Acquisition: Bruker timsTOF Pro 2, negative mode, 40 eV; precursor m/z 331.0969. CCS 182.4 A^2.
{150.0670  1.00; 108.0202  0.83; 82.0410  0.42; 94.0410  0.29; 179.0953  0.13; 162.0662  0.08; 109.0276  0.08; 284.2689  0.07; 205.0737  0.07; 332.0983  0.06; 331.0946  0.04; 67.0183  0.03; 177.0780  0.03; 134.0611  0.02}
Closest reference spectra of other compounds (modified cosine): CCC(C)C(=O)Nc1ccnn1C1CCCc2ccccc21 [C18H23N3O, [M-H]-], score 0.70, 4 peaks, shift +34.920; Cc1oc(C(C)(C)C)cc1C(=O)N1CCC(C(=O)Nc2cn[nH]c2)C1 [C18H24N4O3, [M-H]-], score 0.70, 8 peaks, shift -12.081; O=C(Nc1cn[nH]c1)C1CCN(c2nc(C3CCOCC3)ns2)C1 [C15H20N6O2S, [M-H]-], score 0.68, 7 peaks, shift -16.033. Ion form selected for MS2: [M-H]-. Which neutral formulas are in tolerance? C16H17ClN4O2 (+0.5 ppm), C11H20ClF3N4S (-2.3 ppm), C14H21O7P (+5.1 ppm), C14H16ClF3N4 (+7.9 ppm); 81 CHNOPSFCl formulas within 10 ppm. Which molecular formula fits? C16H17ClN4O2. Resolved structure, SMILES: C1CN(C(=O)c2ccc(C)cc2Cl)CC1C(=O)Nc1cn[nH]c1.
